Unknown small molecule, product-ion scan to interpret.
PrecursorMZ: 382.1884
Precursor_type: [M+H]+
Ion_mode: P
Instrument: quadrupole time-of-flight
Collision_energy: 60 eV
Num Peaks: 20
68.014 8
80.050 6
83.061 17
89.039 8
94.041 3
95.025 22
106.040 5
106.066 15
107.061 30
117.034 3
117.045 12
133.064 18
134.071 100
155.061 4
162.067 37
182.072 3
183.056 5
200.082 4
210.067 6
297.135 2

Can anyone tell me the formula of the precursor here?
C20H24N5O3+
Formula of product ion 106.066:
C7H8N+
MolecularFormula:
C20H23N5O3
How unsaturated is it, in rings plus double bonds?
12
What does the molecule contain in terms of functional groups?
amide, benzene ring, morpholine, pyrimidine
Inferred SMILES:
Cc1ccc(NC(=O)c2cnc(C3CC3)nc2N)cc1C(=O)N1CCOCC1
